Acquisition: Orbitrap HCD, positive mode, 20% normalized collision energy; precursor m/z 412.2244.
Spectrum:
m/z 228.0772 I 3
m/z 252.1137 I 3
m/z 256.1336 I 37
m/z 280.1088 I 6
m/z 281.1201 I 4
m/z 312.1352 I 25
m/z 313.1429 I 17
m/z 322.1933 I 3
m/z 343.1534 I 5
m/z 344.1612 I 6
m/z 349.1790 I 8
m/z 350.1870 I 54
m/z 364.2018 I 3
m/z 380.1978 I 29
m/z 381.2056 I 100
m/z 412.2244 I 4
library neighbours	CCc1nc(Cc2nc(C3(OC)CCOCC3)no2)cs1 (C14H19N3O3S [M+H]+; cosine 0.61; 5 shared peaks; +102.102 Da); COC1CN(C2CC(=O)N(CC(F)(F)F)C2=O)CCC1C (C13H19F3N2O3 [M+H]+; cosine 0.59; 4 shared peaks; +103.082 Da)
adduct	[M+H]+
formula	C23H29N3O4
precursor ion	C23H30N3O4+
fragments	381.2056 C22H27N3O3+, 380.1978 C22H26N3O3+, 350.1870 C21H24N3O2+, 344.1612 C18H22N3O4+, 343.1534 C18H21N3O4+, 312.1352 C17H18N3O3+, 280.1088 C16H14N3O2+, 256.1336 C16H18NO2+
neutral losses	CH4O (methanol) to 380.1978
smiles	O(C)C1=CC2(C(C)(C)C=C)c3ccccc3N(OC)C23NC(=O)C(C(C)C)N3C1=O
